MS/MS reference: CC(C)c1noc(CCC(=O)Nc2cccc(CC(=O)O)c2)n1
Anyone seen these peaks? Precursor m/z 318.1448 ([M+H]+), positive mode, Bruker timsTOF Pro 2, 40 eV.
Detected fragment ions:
weak	100.040
medium	97.041 [C4H5N2O+], 106.066 [C7H8N+], 132.082 [C9H10N+], 142.066 [C10H8N+], 146.061 [C9H8NO+], 152.071 [C8H10NO2+], 160.076 [C10H10NO+], 184.087 [C11H10N3+], 212.082 [C12H10N3O+]
strong	125.035 [C5H5N2O2+], 188.071 [C11H10NO2+]
CCS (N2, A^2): 177.5
